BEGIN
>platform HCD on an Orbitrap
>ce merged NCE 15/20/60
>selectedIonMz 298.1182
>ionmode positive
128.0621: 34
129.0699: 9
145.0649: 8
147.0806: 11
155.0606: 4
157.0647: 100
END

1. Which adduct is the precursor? [M+H]+
2. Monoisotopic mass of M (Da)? 297.1113
3. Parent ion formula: C16H16N3O3+
4. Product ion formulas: 157.0647 C11H9O+, 145.0649 C10H9O+, 129.0699 C10H9+, 128.0621 C10H8+
5. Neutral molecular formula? C16H15N3O3
6. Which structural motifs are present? ester, amide, methoxy, benzene ring, pyrazole
7. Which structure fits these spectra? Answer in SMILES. C1=Cc2ccc(C(=O)Nc3cn[nH]c3C(=O)OC)cc2CC1
